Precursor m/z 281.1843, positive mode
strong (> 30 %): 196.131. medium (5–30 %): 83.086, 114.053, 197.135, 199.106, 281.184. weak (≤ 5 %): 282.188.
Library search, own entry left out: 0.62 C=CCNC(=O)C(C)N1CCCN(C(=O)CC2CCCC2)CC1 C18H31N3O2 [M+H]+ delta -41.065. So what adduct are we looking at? [M+H]+. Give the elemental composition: C13H23F3N2O. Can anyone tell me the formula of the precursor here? C13H24F3N2O+. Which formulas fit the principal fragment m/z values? 199.106 C7H14F3N2O+, 196.131 C9H17F3N+, 114.053 C3H7F3N+, 83.086 C6H11+. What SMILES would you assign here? CCC(N)C(=O)N(CCC(F)(F)F)C1CCCCC1. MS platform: Bruker timsTOF Pro 2. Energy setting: stepped 20/40/60 eV. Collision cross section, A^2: 164.1.
